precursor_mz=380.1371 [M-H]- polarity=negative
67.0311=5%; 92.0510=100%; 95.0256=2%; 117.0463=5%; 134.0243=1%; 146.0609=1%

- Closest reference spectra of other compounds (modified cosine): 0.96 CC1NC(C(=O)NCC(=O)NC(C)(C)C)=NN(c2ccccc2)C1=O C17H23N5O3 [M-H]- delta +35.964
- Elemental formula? C19H19N5O4
- Which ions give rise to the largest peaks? 117.0463 C7H5N2-; 92.0510 C6H6N-; 67.0311 C3H3N2-
- Molecular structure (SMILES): CC1NC(C(=O)Nc2cccc(OCC(N)=O)c2)=NN(c2ccccc2)C1=O
- Name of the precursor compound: N-[3-(carbamoylmethoxy)phenyl]-5-methyl-6-oxo-1-phenyl-1,4,5,6-tetrahydro-1,2,4-triazine-3-carboxamide
- Instrument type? Bruker timsTOF Pro 2
- CE: 60 eV
- Collision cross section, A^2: 199.8
